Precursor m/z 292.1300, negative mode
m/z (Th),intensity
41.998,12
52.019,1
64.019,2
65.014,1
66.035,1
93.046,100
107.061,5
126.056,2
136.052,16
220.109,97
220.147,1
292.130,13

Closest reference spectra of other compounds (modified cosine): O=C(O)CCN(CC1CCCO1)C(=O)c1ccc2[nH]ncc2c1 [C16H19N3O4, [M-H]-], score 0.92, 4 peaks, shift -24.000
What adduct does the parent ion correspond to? [M-H]-
Neutral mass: 293.1376
What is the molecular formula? C14H19N3O4
Substructure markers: 41.998 = cyanate
Best-matching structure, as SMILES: C(CN(CC1CCCO1)C(=O)c1cc(C)ncn1)C(=O)O
MS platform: Orbitrap ID-X, MSn scans merged into one pseudo-MS2
Energy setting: merged NCE 20/30/40/60
